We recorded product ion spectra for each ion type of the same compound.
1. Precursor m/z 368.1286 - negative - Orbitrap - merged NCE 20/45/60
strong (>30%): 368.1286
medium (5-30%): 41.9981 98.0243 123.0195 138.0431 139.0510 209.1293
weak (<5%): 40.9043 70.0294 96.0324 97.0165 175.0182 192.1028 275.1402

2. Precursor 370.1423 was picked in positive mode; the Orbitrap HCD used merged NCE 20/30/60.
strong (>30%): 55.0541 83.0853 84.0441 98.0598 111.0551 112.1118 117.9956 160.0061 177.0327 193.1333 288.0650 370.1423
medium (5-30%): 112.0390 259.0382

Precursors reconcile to 369.1359 from 368.1286 as [M-H]-, 369.1350 from 370.1423 as [M+H]+.
{"formula": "C16H23N3O5S", "fragments": "from the [M+H]+ precursor, 288.0650 C10H14N3O5S+; 193.1333 C11H17N2O+; 112.1118 C7H14N+; 111.0551 C5H7N2O+; 55.0541 C4H7+", "smiles": "S(=O)(=O)(NC(=O)C1CC(=O)N(C2CCCCC2)C1)c1c(C)noc1C"}
